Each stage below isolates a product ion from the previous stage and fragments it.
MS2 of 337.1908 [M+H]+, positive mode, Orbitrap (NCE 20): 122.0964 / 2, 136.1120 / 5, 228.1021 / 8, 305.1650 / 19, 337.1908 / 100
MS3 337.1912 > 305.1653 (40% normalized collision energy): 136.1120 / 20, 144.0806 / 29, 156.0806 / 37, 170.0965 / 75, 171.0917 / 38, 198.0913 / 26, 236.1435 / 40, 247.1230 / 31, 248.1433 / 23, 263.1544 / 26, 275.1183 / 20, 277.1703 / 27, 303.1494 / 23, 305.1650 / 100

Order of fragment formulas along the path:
C21H25N2O2+ -(CH4O)-> C20H21N2O+
Question: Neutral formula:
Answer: C21H24N2O2
Question: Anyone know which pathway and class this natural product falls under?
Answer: Alkaloids; Tryptophan alkaloids
Question: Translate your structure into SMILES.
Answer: CCC12C=CCN3CCC4(C(=C(C(=O)OC)C1)Nc1ccccc14)C32
Question: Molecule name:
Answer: Tabersonine
